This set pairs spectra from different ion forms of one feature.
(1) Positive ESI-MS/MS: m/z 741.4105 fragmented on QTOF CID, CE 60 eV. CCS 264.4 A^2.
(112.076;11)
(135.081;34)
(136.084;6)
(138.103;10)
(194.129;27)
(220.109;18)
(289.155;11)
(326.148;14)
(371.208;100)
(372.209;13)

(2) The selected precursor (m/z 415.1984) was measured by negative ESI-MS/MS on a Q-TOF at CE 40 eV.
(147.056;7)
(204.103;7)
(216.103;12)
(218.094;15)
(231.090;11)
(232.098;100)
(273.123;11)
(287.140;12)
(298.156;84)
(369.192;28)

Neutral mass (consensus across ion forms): 370.2016 from 741.4105 as [2M+H]+, 370.2002 from 415.1984 as [M+HCOO]-
1. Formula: C20H26N4O3
2. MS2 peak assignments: from the [2M+H]+ precursor, 371.208 C20H27N4O3+; 220.109 C11H14N3O2+; 194.129 C10H16N3O+; 135.081 C9H11O+; 112.076 C6H10NO+
3. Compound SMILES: CCN1C(=O)CC(C(=O)NCc2cc(C)cc(OC)c2)C1c1nccn1C
